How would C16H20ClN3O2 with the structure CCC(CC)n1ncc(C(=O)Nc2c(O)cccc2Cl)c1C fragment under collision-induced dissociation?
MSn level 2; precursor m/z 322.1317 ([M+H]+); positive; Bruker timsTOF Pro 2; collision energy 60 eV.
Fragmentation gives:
strong (>30%): 109.0398 [C5H5N2O+]
medium (5-30%): 82.0286 83.0603 [C4H7N2+] 114.0106 [C5H5ClN+] 194.0007
weak (<5%): 68.0131 102.0341 [C7H4N+] 130.0292 [C8H4NO+] 138.0112 [C7H5ClN+] 142.0058 [C6H5ClNO+] 166.0059
